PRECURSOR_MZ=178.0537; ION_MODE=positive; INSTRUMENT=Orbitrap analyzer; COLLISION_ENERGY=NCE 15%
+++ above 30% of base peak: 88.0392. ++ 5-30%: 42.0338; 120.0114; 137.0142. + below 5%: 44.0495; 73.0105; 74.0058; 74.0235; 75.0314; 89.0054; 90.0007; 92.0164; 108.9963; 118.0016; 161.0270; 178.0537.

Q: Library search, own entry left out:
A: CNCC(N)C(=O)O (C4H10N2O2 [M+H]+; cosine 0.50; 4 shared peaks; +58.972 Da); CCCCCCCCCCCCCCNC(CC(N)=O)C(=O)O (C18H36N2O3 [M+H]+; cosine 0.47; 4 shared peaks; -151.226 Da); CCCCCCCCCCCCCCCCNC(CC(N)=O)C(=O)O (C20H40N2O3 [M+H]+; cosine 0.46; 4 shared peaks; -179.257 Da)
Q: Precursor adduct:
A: [M+H]+
Q: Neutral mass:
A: 177.0460
Q: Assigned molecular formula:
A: C6H11NO3S
Q: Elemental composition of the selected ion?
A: C6H12NO3S+
Q: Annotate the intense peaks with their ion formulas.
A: 137.0142 C3H7NO3S+, 120.0114 C3H6NO2S+, 88.0392 C3H6NO2+, 73.0105 C3H5S+, 42.0338 C2H4N+
Q: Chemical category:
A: Carboxylic acids and derivatives / Amino acids, peptides, and analogues
Q: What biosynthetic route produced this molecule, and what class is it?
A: Amino acids and Peptides > Small peptides > Aminoacids
Q: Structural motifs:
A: carboxylic acid; primary amine
Q: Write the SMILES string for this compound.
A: C=CC[S+]([O-])CC(N)C(=O)O
Q: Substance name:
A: Alliin
